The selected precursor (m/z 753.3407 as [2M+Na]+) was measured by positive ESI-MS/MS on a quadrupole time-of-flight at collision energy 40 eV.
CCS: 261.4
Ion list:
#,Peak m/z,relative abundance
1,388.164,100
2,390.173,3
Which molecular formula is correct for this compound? C21H23N3O3. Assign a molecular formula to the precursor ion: C42H46N6NaO6+. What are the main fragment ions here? 388.164 C21H23N3NaO3+.
